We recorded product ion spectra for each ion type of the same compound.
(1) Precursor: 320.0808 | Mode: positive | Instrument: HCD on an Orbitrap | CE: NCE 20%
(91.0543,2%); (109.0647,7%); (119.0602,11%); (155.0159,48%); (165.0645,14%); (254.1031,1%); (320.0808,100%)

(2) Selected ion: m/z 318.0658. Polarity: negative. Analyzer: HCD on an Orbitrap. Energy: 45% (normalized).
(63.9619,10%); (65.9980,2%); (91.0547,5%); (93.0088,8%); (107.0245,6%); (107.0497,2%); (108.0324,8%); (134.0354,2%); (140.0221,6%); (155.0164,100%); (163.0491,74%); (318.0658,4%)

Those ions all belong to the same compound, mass 319.0735 from 320.0808 as [M+H]+; 319.0731 from 318.0658 as [M-H]-.
Formula: C13H13N5O3S
Fragments: from the [M-H]- precursor, 91.0547 C7H7-; 63.9619 O2S-
Smiles: Cc1ccc(S(=O)(=O)Nc2nc3nc(C)cc(=O)n3[nH]2)cc1
